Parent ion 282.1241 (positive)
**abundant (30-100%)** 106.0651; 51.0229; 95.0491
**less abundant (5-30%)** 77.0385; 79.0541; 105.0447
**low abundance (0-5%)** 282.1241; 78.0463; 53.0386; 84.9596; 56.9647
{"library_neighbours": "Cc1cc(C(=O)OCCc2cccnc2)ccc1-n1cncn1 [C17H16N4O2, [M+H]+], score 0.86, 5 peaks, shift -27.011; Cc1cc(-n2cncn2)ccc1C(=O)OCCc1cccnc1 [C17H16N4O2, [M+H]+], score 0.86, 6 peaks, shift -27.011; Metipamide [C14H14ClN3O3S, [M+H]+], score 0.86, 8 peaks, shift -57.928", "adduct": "[M+H]+", "neutral_mass": "281.1164", "formula": "C16H15N3O2", "fragments": "106.0651 C7H8N+, 79.0541 C6H7+, 77.0385 C6H5+", "groups": "amide, lactam, aniline nitrogen, benzene ring", "smiles": "O=C1CN(C(=O)CNc2ccccc2)c2ccccc2N1", "instrument": "Orbitrap ID-X, MSn scans merged into one pseudo-MS2", "collision_energy": "stepped or merged NCE 15/20/40/60"}
